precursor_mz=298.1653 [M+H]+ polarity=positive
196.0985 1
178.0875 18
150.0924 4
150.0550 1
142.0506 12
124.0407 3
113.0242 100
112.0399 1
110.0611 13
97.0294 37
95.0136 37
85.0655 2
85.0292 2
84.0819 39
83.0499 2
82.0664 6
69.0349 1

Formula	C15H23NO5
Fragments	178.0875 C10H12NO2+, 142.0506 C6H8NO3+, 113.0242 C5H5O3+, 110.0611 C6H8NO+, 97.0294 C5H5O2+, 95.0136 C5H3O2+, 84.0819 C5H10N+, 82.0664 C5H8N+
Smiles	O=C(O)C1(C(=O)N2CCC(OCC3CCCO3)CC2)CC1
Instrument	Bruker timsTOF Pro 2
Collision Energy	40 eV
Ccs	163.6
